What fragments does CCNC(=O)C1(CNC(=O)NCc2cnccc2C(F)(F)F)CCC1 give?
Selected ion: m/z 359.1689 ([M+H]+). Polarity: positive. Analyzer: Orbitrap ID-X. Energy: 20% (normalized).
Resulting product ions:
strong (>30%): 183.113 [C9H15N2O2+] 157.134 [C8H17N2O+] 177.064 [C7H8F3N2+]
medium (5-30%): 314.111 [C14H15F3N3O2+]
weak (<5%): 160.037 [C7H5F3N+] 67.054 [C5H7+] 84.081 [C5H10N+]
